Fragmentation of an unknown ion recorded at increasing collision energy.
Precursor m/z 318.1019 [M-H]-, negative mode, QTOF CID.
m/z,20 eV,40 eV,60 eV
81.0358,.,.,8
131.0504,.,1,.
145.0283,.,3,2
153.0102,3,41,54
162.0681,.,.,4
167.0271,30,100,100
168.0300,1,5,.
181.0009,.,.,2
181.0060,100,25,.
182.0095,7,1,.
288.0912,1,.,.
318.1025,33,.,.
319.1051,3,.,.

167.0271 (C9H8ClO-) becomes the base peak at high energy, while 181.0060 (C9H6ClO2-) holds that role at low energy.
FRAGMENTS: 181.0060 C9H6ClO2-; 167.0271 C9H8ClO-
FORMULA: C16H18ClN3O2
SMILES: C1(C(=O)Nc2cn(C)nc2CC)COc2ccc(Cl)cc2C1
